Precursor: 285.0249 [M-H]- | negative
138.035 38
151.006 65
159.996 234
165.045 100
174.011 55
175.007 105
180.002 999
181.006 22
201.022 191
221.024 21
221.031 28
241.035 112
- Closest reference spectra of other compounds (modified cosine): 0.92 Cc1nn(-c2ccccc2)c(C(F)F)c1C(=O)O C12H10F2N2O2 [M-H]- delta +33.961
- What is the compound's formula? C12H9ClF2N2O2
- Interpreted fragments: 241.035 C11H8ClF2N2-, 201.022 C11H6ClN2-, 175.007 C9H4ClN2-, 174.011 C10H5ClN-
- Functional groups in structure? carboxylic acid; benzene ring; pyrazole; aryl chloride
- Compound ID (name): 1-(3-chlorophenyl)-5-(difluoromethyl)-3-methyl-1H-pyrazole-4-carboxylic acid
- Which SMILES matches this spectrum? Cc1nn(-c2cccc(Cl)c2)c(C(F)F)c1C(=O)O
- Instrument: Bruker timsTOF Pro 2
- CE: 40 eV
- Collision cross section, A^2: 161.4
